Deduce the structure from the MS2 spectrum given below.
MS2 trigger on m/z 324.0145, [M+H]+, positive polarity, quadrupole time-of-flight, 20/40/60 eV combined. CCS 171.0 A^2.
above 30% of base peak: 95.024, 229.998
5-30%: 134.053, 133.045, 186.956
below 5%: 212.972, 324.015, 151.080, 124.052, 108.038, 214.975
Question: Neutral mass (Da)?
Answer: 323.0070
Question: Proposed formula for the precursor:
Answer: C13H12BrFN3O+
Question: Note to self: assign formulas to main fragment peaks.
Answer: 229.998 C9H10BrFN+, 186.956 C7H5BrF+, 134.053 C9H7F+, 133.045 C9H6F+, 95.024 C4H3N2O+
Question: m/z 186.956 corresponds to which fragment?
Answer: C7H5BrF+
Question: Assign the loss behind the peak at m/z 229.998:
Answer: C4H2N2O
Question: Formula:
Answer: C13H11BrFN3O
Question: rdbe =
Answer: 9
Question: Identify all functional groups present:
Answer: amide, benzene ring, pyrazole, aryl fluoride, aryl bromide
Question: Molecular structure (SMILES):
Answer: O=C(NC1CC1c1ccc(Br)c(F)c1)c1cn[nH]c1
